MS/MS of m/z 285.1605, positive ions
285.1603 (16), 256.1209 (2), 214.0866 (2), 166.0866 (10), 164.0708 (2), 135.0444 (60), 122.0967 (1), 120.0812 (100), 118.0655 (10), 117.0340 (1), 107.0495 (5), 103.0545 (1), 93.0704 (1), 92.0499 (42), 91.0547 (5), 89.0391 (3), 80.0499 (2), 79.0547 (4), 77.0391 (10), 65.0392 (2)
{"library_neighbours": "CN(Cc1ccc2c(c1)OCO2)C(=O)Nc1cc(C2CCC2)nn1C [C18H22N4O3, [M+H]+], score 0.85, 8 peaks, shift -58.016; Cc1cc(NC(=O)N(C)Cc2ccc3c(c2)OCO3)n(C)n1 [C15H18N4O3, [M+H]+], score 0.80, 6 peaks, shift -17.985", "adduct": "[M+H]+", "candidate_formulas": "C11H26Cl2N4 (-0.8 ppm), C17H20N2O2 (+2.6 ppm), C14H24ClF3 (+4.8 ppm), C11H22F2N2O4 (-5.4 ppm); 22 CHNOPSFCl formulas within 10 ppm", "formula": "C17H20N2O2", "smiles": "c1ccc(C(=O)O)cc1CN(C)C(CC)c1ccncc1", "instrument": "Bruker timsTOF Pro 2", "collision_energy": "20/40/60 eV combined", "ccs": "171.1"}
